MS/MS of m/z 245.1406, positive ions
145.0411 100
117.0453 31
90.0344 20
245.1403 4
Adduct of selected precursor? [M+H]+
Determine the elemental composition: C13H16N4O
Substructures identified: amide; tertiary amine; benzene ring; piperazine; pyrazole
Elucidated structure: C1CN(C(=O)c2ccc3[nH]ncc3c2)CCN1C
Instrument: Bruker timsTOF Pro 2
Energy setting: stepped 20/40/60 eV
